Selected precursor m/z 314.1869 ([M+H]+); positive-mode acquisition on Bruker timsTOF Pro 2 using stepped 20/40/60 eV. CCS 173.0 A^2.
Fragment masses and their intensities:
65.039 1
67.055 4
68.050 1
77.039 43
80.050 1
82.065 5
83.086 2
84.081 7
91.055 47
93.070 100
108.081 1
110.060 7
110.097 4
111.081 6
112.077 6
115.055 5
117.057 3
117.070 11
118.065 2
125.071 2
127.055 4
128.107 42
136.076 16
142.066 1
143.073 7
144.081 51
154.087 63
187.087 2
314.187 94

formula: C18H23N3O2
smiles: O=C(NCCc1ccc2[nH]ccc2c1)N1C2CCC1CC(O)C2
